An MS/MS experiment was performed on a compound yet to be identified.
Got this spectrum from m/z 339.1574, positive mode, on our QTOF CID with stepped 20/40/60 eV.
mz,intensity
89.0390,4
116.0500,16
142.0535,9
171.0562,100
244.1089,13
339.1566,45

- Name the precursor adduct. [M+H]+
- Best-fit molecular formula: C17H18N6O2
- In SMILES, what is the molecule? c1ccccc1-n1ccc(C(=O)N2CC(OC)CC2c2ncn[nH]2)n1
- Identify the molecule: 5-[(2S,4R)-4-methoxy-1-(1-phenyl-1H-pyrazole-3-carbonyl)pyrrolidin-2-yl]-1H-1,2,4-triazole
